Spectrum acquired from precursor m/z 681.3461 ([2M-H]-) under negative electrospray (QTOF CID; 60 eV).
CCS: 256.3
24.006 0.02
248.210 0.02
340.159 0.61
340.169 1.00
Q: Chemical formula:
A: C16H27N3O3S
